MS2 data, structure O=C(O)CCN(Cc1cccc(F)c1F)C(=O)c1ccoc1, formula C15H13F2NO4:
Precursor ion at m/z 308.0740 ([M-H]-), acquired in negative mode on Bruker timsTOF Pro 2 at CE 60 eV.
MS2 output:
strong (>30%): 113.021 [C6H3F2-] 100.019 93.015 [C6H2F-]
medium (5-30%): 148.020 120.026 [C7H3FN-] 73.008 [C6H-]
weak (<5%): 169.028 134.042 [C8H5FN-] 133.045 128.013 94.029 [C5H4NO-] 67.019 [C4H3O-]
Ion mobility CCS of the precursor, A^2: 169.0
